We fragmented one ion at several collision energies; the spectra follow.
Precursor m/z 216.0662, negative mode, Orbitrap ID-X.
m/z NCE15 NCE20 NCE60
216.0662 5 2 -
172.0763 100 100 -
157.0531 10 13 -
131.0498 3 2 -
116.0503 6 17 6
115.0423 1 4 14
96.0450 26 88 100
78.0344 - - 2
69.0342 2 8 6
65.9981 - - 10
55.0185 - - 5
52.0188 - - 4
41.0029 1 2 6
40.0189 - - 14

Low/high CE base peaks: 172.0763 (C11H10NO-) / 96.0450 (C5H6NO-).
Adduct: [M-H]-
Fragments: 172.0763 C11H10NO-, 157.0531 C10H7NO-, 116.0503 C8H6N-, 115.0423 C8H5N-, 96.0450 C5H6NO-, 65.9981 C3NO-
Formula: C12H11NO3
Smiles: CCc1onc(-c2ccccc2)c1C(=O)O
